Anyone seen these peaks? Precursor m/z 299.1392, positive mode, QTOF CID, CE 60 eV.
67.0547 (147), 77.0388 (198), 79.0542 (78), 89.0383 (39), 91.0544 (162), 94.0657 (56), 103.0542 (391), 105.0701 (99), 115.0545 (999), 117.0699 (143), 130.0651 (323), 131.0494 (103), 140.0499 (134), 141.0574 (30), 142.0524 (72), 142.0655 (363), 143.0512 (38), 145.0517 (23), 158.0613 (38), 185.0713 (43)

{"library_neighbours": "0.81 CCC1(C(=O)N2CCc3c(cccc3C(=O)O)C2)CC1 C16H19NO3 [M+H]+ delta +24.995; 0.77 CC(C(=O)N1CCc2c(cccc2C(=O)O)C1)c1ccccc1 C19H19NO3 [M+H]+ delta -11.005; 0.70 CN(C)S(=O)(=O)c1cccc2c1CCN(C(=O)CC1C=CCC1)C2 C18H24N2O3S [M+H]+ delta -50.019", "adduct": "[M+H]+", "candidate_formulas": "C17H18N2O3 (+0.6 ppm), C10H18N8OS (-1.7 ppm), C12H21F3N2OS (-2.5 ppm), C11H24Cl2N4O (-2.7 ppm), C15H17F3N2O (+8.8 ppm); 34 CHNOPSFCl formulas within 10 ppm", "formula": "C17H18N2O3", "fragments": "142.0655 C10H8N+, 130.0651 C9H8N+, 117.0699 C9H9+, 115.0545 C9H7+, 103.0542 C8H7+, 91.0544 C7H7+, 77.0388 C6H5+, 67.0547 C5H7+", "groups": "carboxylic acid, amide, nitrile, benzene ring", "smiles": "N#CC1(C(=O)N2CCc3ccc(C(=O)O)cc3C2)CCCC1"}
